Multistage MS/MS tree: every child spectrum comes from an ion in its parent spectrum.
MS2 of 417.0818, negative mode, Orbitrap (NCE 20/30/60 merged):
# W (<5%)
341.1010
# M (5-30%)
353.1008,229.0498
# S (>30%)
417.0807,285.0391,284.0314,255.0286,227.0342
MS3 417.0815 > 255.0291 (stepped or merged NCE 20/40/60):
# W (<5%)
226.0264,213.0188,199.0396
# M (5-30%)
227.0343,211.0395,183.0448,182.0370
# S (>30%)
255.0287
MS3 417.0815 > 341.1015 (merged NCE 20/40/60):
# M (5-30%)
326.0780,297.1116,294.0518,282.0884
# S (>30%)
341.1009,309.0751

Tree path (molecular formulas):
C20H17O10- -(C6H10O5)-> C14H7O5-
C20H17O10- -(CO4)-> C19H17O6-
Q: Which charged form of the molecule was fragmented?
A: [M-H]-
Q: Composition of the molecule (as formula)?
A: C20H18O10
Q: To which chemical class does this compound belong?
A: Phenylpropanoids and polyketides > Flavonoids > Flavonoid glycosides
Q: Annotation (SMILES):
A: o1c(-c2ccc(O)cc2)c(OC2OC(CO)C(O)C2O)c(=O)c2c(O)cc(O)cc12
Q: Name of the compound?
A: Juglanin
